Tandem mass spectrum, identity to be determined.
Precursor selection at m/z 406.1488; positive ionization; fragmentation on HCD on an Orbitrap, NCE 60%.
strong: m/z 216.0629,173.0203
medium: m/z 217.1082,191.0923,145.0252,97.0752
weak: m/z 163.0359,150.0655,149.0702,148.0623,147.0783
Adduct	[M+H]+
Neutral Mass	405.1413
Precursor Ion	C19H19F3N5O2+
Fragments	217.1082 C11H13N4O+, 216.0629 C10H9F3NO+, 173.0203 C8H4F3O+
Formula	C19H18F3N5O2
Rdbe	12
Groups	amide, benzene ring, pyrazole, trifluoromethyl
Smiles	Cc1cc(C)n(-c2ccc(=O)n(CCNC(=O)c3cccc(C(F)(F)F)c3)n2)n1
